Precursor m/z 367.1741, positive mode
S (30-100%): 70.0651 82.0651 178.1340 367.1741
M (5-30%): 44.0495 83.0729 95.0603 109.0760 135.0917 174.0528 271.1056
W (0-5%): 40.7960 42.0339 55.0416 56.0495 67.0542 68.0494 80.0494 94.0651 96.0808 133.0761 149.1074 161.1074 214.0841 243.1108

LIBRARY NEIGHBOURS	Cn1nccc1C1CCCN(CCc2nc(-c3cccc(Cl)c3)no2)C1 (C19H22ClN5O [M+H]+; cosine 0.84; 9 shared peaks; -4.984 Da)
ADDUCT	[M+H]+
CANDIDATE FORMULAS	C18H21F3N4O (+0.2 ppm), C20H25ClF2N2 (-1.7 ppm), C16H26N6S2 (+2.1 ppm), C17H25F3O5 (+3.9 ppm); 34 CHNOPSFCl formulas within 5 ppm
FORMULA	C18H21F3N4O
RDBE	9
SMILES	Cn1nccc1C1CCCN(CC(=O)Nc2cccc(C(F)(F)F)c2)C1
INSTRUMENT	Orbitrap ID-X, MSn scans merged into one pseudo-MS2
COLLISION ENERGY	stepped or merged NCE 20/30/40/45/60
